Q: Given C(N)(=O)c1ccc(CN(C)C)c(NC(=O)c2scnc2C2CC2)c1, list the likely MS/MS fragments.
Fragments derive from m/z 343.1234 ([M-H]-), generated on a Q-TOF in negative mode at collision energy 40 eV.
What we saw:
HIGH: 97.012
MID: 96.004 124.022 218.093
CCS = 186.6
